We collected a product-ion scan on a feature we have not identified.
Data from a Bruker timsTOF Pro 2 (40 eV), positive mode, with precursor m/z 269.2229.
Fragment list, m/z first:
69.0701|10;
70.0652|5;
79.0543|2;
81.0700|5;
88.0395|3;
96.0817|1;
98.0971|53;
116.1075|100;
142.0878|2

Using [M+H]+, the arithmetic 269.2229 - 1.0073 gives 268.2156 Da for M.
10 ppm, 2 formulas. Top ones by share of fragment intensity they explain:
C15H28N2O2 +2.0 ppm, 100%
C8H25FN8O +7.8 ppm, 55%
C8H25FN8O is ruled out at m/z 142.0878, a fragment that C15H28N2O2 explains as C7H12NO2+.
Result: C15H28N2O2 explains the most MS/MS signal at +2.0 ppm, RDBE 3.
Given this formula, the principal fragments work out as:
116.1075 C6H14NO+, loss of C9H15NO
98.0971 C6H12N+, loss of C9H17NO2
81.0700 C6H9+, loss of C9H20N2O2
70.0652 C4H8N+, loss of C11H21NO2
69.0701 C5H9+, loss of C10H20N2O2
Suggested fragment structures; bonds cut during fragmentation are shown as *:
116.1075 *N1CCCC(CO)C1
98.0971 *CC1CCCN(*)C1
The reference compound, O=C(NC1CCCCCCC1)N1CCCC(CO)C1, has the formula C15H28N2O2.
